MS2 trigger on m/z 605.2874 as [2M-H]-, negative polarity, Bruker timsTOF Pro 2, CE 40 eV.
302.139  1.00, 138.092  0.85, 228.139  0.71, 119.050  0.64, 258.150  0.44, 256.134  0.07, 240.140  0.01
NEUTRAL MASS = 303.1471
FORMULA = C17H21NO4
FRAGMENTS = 302.139 C17H20NO4-, 258.150 C16H20NO2-, 256.134 C16H18NO2-, 228.139 C15H18NO-, 138.092 C8H12NO-, 119.050 C8H7O-
RDBE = 8
SMILES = COc1ccc(CNC(=O)C2C3CCCCC32)cc1C(=O)O
